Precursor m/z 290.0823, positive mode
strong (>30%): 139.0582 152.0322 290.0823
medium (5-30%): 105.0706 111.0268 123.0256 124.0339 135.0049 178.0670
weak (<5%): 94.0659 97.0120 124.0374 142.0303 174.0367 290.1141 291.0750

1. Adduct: [M+Na]+
2. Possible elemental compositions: C13H17NO3S (+0.6 ppm), C8H18ClN5OS (+3.8 ppm), C10H15F2NO5 (+4.7 ppm), C10H16ClF2N3O (-7.2 ppm); 19 CHNOPSFCl formulas within 10 ppm
3. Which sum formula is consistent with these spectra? C13H17NO3S
4. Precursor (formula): C13H17NNaO3S+
5. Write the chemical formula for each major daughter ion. 178.0670 C8H13NNaS+; 152.0322 C5H7NNaO3+; 139.0582 C8H11S+
6. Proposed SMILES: N(C(=O)C1CC1C(=O)O)C(C)c1cc(C)sc1C
7. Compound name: 2-{[1-(2,5-dimethylthiophen-3-yl)ethyl]carbamoyl}cyclopropane-1-carboxylic acid
8. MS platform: Bruker timsTOF Pro 2
9. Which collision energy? 20/40/60 eV combined
10. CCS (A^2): 223.8
